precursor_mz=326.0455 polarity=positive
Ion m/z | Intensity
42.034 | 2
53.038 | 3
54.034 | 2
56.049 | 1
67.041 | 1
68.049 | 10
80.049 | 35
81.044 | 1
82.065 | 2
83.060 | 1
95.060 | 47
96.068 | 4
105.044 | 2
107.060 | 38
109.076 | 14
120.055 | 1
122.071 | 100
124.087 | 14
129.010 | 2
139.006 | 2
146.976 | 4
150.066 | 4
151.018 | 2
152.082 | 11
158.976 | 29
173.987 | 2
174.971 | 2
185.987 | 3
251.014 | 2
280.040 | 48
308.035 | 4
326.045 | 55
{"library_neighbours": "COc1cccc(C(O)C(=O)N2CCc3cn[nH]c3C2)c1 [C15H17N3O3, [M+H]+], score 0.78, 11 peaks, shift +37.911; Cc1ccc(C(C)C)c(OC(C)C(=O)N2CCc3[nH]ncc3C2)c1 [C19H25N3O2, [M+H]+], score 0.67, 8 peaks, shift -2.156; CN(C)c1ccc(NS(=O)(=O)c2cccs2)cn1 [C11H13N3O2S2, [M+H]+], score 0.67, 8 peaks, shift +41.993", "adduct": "[M+H]+", "neutral_mass": "325.0385", "formula": "C14H13Cl2N3O2", "fragments": "280.040 C13H12Cl2N3+, 158.976 C7H5Cl2+, 124.087 C6H10N3+, 122.071 C6H8N3+, 109.076 C6H9N2+, 107.060 C6H7N2+, 95.060 C5H7N2+, 80.049 C5H6N+", "smiles": "O=C(C(O)c1cc(Cl)cc(Cl)c1)N1CCc2[nH]ncc2C1", "instrument": "Orbitrap ID-X", "collision_energy": "merged NCE 20/30/60"}
